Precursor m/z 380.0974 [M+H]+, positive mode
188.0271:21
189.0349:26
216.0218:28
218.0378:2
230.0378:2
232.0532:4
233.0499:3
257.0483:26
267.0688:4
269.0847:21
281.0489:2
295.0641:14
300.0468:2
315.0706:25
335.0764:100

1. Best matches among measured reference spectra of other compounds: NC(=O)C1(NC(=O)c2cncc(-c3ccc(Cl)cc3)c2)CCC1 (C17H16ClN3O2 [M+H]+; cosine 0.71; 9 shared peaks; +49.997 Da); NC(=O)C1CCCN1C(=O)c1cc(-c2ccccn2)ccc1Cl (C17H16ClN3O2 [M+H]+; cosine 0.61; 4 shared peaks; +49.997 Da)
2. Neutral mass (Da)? 379.0899
3. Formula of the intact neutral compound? C18H16ClF2N3O2
4. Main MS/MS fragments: 335.0764 C17H14ClF2N2O+; 267.0688 C16H12ClN2+
5. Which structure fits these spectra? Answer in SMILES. NC(=O)C1(NC(=O)c2cncc(-c3ccc(Cl)cc3)c2)CC(C(F)F)C1
6. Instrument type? Bruker timsTOF Pro 2
7. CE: 40 eV
8. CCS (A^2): 196.1
